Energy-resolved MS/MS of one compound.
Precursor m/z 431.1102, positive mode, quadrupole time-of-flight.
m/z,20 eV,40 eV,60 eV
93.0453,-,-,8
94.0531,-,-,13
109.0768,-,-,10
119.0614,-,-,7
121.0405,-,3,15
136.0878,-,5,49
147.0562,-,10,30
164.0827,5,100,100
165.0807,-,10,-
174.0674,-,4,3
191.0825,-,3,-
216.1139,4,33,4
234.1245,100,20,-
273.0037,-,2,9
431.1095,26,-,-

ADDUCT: [M+H]+
FRAGMENTS: 94.0531 C5H6N2+
FORMULA: C18H18ClF3N4O3
NAME: N-(2-{[3-chloro-5-(trifluoromethyl)pyridin-2-yl]oxy}ethyl)-2-(2-methylpropanamido)pyridine-4-carboxamide
SMILES: CC(C)C(=O)Nc1cc(C(=O)NCCOc2ncc(C(F)(F)F)cc2Cl)ccn1
